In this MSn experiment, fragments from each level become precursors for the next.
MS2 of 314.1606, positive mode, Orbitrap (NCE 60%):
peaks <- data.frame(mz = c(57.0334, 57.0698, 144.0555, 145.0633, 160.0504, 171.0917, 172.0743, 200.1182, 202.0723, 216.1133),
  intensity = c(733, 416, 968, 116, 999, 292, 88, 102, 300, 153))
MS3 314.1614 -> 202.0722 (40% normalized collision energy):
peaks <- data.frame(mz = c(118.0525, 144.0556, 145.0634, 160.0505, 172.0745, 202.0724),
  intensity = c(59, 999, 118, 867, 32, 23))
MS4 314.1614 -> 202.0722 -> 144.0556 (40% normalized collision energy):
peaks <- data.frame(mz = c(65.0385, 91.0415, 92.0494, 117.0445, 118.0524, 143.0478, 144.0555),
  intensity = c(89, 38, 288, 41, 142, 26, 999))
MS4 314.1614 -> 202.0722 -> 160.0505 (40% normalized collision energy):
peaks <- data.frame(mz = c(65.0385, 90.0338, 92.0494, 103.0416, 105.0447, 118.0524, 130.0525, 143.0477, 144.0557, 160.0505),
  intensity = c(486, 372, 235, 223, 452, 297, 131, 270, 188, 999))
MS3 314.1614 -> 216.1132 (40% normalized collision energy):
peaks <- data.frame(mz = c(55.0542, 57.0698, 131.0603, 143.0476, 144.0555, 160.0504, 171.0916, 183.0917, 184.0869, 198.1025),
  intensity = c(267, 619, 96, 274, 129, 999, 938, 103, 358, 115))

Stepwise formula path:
C16H20N5O2+ -(C7H12O)-> C9H8N5O+ -(CH2N2O)-> C8H6N3+
C16H20N5O2+ -(C7H12O)-> C9H8N5O+ -(CH2N2)-> C8H6N3O+
Adduct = [M+H]+
Formula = C16H19N5O2
Smiles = CCC(=O)Nc1nonc1-c1nc2ccccc2n1CC(C)C
